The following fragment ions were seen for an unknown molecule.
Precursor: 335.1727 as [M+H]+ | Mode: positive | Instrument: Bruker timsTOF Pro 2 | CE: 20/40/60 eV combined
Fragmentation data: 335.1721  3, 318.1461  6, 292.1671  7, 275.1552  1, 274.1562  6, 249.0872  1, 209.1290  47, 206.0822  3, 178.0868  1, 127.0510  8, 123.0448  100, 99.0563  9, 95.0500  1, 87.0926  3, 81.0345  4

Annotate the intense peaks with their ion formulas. 318.1461 C16H20N3O4+, 292.1671 C15H22N3O3+, 274.1562 C15H20N3O2+, 209.1290 C11H17N2O2+, 127.0510 C5H7N2O2+, 123.0448 C7H7O2+, 99.0563 C4H7N2O+, 81.0345 C5H5O+. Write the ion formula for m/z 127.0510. C5H7N2O2+. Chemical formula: C16H22N4O4. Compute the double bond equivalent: 8. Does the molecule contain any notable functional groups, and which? amide, urea, piperazine, furan. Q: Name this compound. {1-[4-(2,5-dimethylfuran-3-carbonyl)piperazine-1-carbonyl]cyclopropyl}urea. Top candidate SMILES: Cc1cc(C(=O)N2CCN(C(=O)C3(NC(N)=O)CC3)CC2)c(C)o1.
